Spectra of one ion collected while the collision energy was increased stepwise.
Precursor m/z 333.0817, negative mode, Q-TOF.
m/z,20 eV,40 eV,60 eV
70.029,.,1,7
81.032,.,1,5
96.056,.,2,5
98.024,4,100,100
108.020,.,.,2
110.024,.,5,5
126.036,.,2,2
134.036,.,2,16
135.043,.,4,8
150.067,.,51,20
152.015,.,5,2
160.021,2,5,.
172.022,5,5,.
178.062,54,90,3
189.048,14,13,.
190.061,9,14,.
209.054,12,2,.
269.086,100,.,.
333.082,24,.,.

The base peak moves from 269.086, C11H11F2N4O2-, at the lowest energy to 98.024, C4H4NO2-, at the highest.
1. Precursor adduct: [M-H]-
2. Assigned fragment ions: 269.086 C11H11F2N4O2-, 209.054 C7H8F3N2O2-, 189.048 C7H7F2N2O2-, 178.062 C8H8N3O2-, 150.067 C7H8N3O-, 134.036 C6H4N3O-, 98.024 C4H4NO2-
3. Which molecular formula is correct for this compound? C12H13F3N4O4
4. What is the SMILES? O=C(O)Cn1ccc(NC(=O)C2CC(=O)N(CC(F)(F)F)C2)n1
